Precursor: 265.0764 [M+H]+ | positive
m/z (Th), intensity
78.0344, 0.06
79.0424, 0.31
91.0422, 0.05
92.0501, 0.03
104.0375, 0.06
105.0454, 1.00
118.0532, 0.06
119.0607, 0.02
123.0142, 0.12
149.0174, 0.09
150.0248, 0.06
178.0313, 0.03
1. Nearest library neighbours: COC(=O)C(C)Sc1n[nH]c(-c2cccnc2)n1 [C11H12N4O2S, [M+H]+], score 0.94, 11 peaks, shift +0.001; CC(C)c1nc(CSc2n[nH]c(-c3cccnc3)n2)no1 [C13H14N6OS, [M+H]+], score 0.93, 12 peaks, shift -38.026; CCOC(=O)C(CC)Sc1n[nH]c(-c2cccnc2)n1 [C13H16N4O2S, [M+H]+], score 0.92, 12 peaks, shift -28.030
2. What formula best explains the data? C11H12N4O2S
3. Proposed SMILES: CCOC(=O)CSc1n[nH]c(-c2cccnc2)n1
4. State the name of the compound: ethyl 2-{[5-(pyridin-3-yl)-1H-1,2,4-triazol-3-yl]sulfanyl}acetate
5. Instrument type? Bruker timsTOF Pro 2
6. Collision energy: 60 eV
